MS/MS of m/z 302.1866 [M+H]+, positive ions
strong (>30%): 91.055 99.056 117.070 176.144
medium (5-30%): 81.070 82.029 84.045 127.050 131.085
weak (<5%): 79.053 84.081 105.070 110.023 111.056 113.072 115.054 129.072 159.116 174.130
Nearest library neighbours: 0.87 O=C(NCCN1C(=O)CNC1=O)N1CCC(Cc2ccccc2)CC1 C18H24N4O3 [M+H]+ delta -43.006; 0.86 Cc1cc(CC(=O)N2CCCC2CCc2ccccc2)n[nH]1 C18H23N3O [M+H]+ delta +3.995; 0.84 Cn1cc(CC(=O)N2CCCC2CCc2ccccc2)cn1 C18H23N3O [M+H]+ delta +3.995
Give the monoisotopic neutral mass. 301.1790
Candidate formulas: C8H25FN7O2P (+0.6 ppm), C17H23N3O2 (+1.0 ppm), C16H28ClNO2 (-5.1 ppm), C11H25F2N3O4 (-6.6 ppm); 15 CHNOPSFCl formulas within 10 ppm
Chemical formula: C17H23N3O2
Informative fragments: 91.055 = benzyl/tropylium
Please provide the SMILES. NC(=O)NC1(C(=O)N2CCCC2CCc2ccccc2)CC1
MS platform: Bruker timsTOF Pro 2
Collision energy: 40 eV
Collision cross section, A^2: 167.1
